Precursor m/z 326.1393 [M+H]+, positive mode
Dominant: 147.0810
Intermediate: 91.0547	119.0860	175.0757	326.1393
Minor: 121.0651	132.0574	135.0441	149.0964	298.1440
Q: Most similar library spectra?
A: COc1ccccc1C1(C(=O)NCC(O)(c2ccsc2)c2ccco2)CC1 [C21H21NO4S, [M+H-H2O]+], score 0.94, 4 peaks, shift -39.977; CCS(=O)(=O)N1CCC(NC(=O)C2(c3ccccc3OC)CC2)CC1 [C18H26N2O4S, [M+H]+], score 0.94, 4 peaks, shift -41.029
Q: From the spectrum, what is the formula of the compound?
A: C19H19NO4
Q: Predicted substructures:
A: carboxylic acid; amide; methoxy; benzene ring
Q: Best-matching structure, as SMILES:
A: COc1ccccc1C1(C(=O)NCc2ccc(C(=O)O)cc2)CC1
Q: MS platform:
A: Bruker timsTOF Pro 2
Q: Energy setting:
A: 20 eV
Q: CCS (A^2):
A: 182.8
